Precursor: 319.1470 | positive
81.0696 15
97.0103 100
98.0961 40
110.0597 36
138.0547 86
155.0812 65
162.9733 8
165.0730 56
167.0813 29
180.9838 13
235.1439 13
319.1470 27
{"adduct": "[M+H]+", "neutral_mass": "318.1402", "candidate_formulas": "C14H26ClF3S (+0.4 ppm), C17H22N2O2S (-1.5 ppm), C15H16F2N6 (-2.3 ppm), C25H18 (-3.5 ppm); 23 CHNOPSFCl formulas within 5 ppm", "formula": "C17H22N2O2S", "groups": "amide, thiophene", "smiles": "Cc1noc(C)c1CC(=O)NCC1(c2cccs2)CCCC1", "instrument": "Orbitrap ID-X", "collision_energy": "30% (normalized)"}
